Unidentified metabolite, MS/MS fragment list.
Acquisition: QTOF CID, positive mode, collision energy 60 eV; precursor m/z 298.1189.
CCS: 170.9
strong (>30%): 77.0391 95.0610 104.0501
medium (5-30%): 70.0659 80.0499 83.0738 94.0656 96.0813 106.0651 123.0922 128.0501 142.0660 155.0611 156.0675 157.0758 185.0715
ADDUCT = [M+H]+
NEUTRAL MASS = 297.1113
PRECURSOR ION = C16H16N3O3+
FRAGMENTS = 185.0715 C11H9N2O+; 157.0758 C10H9N2+; 155.0611 C10H7N2+; 83.0738 C5H9N+; 77.0391 C6H5+
DIAGNOSTIC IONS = 77.0391 = phenyl; 70.0659 = pyrrolinium (proline/pyrrolidine immonium)
FORMULA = C16H15N3O3
RDBE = 11
GROUPS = carboxylic acid; amide; benzene ring; pyrrolidine; pyrimidine
NAME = 1-(2-phenylpyrimidine-5-carbonyl)pyrrolidine-2-carboxylic acid
SMILES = C(=O)(O)C1CCCN1C(=O)c1cnc(-c2ccccc2)nc1
